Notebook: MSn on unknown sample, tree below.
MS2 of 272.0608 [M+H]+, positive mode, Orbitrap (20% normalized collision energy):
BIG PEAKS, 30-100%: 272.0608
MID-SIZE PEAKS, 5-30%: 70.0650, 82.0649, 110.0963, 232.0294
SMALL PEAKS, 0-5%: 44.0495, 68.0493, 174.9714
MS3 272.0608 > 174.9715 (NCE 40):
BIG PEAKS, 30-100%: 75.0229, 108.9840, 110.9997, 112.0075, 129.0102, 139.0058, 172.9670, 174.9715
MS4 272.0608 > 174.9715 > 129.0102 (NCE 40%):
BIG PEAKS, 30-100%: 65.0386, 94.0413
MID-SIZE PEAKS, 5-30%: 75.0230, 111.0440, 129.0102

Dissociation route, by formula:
C13H16Cl2NO+ -(C6H11N)-> C7H5Cl2O+
Question: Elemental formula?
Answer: C13H15Cl2NO
Question: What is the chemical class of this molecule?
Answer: Halobenzenes
Question: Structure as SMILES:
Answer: C#CCN(C)CCCOc1ccc(Cl)cc1Cl
Question: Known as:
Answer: Clorgiline
